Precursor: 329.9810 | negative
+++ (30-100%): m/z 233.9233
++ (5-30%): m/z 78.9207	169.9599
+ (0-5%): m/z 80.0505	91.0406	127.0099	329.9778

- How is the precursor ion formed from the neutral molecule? [M-H]-
- Neutral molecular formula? C12H14BrNO3S
- Write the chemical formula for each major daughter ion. 233.9233 C6H5BrNO2S-, 78.9207 Br-
- Proposed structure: O=S(=O)(NC1C=CC(CO)C1)c1ccc(Br)cc1
- Which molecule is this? 4-bromo-N-[(1S,4R)-4-(hydroxymethyl)cyclopent-2-en-1-yl]benzene-1-sulfonamide
- Which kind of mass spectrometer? Bruker timsTOF Pro 2
- Which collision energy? 40 eV
- CCS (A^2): 164.3
